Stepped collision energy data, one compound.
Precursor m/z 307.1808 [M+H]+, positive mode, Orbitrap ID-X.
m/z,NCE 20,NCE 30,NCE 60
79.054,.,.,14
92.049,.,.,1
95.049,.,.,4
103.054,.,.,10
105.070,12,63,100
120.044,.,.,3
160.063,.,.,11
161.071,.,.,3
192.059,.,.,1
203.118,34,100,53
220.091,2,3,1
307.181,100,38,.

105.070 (C8H9+) becomes the base peak at high energy, while 307.181 (C20H23N2O+) holds that role at low energy.
FORMULA: C20H22N2O
SMILES: CCCCc1nc2ccccc2c(=O)n1CCc1ccccc1
NAME: 2-butyl-3-(2-phenylethyl)-4(3H)-quinazolinone
